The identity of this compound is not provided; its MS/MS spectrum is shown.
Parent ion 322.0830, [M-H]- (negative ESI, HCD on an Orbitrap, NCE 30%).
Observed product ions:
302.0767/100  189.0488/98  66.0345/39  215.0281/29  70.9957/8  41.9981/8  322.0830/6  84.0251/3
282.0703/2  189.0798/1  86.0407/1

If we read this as [M-H]-, the neutral should be 322.0830 + 1.0073 = 323.0903 Da.
Taking C15H15F2N3OS from the 31 candidates at 5 ppm (-0.4 ppm error, RDBE 9).
Fragment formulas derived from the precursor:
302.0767 C15H13FN3OS-, loss of hydrogen fluoride (FH)
215.0281 C11H7N2OS-, loss of C4H7F2N
189.0488 C10H9N2S-, loss of C5H5F2NO
66.0345 C4H4N-, loss of C11H10F2N2OS
41.9981 CNO-, loss of C14H14F2N2S; cyanate
Parts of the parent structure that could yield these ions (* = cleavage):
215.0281 *C(=O)Nc1ccc(-c2nc(C)cs2)cc1
189.0488 *Nc1ccc(-c2nc(C)cs2)cc1
Record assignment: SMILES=Cc1csc(-c2ccc(NC(=O)N3CCC(F)(F)C3)cc2)n1; formula=C15H15F2N3OS
